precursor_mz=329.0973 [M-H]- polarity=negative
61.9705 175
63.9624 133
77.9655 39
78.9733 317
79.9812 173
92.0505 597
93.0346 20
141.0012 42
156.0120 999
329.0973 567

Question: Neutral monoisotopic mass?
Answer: 330.1038
Question: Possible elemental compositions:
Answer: C25H14O (+0.3 ppm), C12H21F2O6P (+0.6 ppm), C17H18N2O3S (+2.3 ppm), C12H25Cl2N2O2P (+4.6 ppm); 35 CHNOPSFCl formulas within 5 ppm
Question: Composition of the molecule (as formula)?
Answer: C17H18N2O3S
Question: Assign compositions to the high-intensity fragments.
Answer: 156.0120 C6H6NO2S-, 92.0505 C6H6N-, 78.9733 HNO2S-
Question: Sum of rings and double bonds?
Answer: 10
Question: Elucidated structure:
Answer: c1ccccc1N1CC(CNS(=O)(=O)c2ccccc2)CC1=O
Question: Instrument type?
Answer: Orbitrap ID-X, MSn scans merged into one pseudo-MS2
Question: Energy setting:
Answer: merged NCE 20/40/45/60
